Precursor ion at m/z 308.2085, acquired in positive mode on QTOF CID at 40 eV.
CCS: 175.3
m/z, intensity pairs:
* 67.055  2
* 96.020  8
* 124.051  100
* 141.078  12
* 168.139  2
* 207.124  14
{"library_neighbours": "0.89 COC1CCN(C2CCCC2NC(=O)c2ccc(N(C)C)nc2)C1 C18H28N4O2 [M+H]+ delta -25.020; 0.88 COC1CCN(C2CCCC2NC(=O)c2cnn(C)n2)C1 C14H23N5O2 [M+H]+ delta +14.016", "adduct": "[M+H]+", "candidate_formulas": "C15H25N5O2 (+1.3 ppm), C15H33NOS2 (+2.8 ppm), C10H26ClN9 (+4.1 ppm), C13H30N3O3P (-4.1 ppm), C13H24F3N5 (+9.3 ppm); 9 CHNOPSFCl formulas within 10 ppm", "formula": "C15H25N5O2", "precursor_ion": "C15H26N5O2+", "rdbe": "6", "smiles": "CCn1ncc(C(=O)NC2CCCC2N2CCC(OC)C2)n1"}
